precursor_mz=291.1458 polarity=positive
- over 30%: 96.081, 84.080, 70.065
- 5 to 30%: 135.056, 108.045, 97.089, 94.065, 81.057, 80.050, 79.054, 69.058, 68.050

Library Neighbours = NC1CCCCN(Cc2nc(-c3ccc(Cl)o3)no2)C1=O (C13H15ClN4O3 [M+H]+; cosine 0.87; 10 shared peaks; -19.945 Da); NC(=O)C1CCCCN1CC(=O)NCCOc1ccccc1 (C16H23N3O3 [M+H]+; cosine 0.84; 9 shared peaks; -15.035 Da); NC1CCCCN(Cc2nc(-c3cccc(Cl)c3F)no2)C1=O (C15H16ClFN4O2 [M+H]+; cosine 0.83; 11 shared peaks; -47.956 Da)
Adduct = [M+H]+
Candidate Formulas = C14H18N4O3 (+2.2 ppm), C12H20F2N4S (+2.9 ppm), C12H23N2O4P (-3.5 ppm), C8H19N8O2P (+5.7 ppm), C14H18F4N2 (-7.2 ppm); 18 CHNOPSFCl formulas within 10 ppm
Formula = C14H18N4O3
Precursor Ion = C14H19N4O3+
Smiles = Cc1ccc(-c2noc(CN3CCCCC(N)C3=O)n2)o1
Instrument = Bruker timsTOF Pro 2
Collision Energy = 60 eV
Ccs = 176.2
